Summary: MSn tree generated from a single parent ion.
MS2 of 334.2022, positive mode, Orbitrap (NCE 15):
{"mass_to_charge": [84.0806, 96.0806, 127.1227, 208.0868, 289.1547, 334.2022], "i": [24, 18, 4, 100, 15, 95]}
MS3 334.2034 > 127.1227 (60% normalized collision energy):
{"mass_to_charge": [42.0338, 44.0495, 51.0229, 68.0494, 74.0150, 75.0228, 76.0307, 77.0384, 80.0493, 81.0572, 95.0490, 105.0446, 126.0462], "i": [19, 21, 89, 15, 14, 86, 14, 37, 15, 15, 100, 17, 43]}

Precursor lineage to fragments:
C20H24N5+ -(C13H9N3)-> C7H15N2+
- Adduct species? [M+H]+
- What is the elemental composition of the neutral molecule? C20H23N5
- Candidate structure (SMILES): CN1CCC(CN(C)c2nc(-c3cccnc3)nc3ccccc23)C1
